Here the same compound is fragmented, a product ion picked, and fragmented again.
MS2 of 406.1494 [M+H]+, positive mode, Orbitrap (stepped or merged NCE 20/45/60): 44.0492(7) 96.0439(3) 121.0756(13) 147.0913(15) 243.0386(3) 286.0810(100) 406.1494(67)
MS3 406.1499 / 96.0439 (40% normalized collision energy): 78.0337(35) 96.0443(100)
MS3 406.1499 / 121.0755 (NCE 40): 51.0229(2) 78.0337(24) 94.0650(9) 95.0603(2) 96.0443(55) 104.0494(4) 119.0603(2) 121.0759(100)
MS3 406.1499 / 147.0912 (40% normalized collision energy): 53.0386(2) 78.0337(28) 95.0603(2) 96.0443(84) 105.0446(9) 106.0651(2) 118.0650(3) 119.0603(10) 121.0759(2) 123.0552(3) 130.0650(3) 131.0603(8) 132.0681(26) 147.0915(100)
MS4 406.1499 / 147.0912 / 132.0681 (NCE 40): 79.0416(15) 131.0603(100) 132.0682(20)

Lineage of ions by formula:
C22H21FN5S+, minus C15H12FN3S gives C7H9N2+
C22H21FN5S+, minus C13H10FN3S gives C9H11N2+, minus CH3 gives C8H8N2+
Determine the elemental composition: C22H20FN5S. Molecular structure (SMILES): Cc1sc2ncnc(N3CCN(c4ccccn4)CC3)c2c1-c1ccc(F)cc1.
